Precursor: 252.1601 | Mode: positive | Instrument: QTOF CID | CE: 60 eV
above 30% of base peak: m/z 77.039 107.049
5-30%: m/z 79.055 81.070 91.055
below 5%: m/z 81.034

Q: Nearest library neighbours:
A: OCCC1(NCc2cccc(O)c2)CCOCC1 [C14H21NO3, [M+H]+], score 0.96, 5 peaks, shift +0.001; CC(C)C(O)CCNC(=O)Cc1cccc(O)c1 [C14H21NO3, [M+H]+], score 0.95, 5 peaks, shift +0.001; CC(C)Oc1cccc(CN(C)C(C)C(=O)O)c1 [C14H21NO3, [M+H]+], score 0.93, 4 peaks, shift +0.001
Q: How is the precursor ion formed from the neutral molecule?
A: [M+H]+
Q: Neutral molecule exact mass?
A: 251.1521
Q: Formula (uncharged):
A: C14H21NO3
Q: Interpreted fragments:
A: 107.049 C7H7O+; 91.055 C7H7+; 81.070 C6H9+; 79.055 C6H7+; 77.039 C6H5+
Q: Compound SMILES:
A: OCCC1(NCc2ccc(O)cc2)CCOCC1
Q: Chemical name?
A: 4-({[4-(2-hydroxyethyl)oxan-4-yl]amino}methyl)phenol
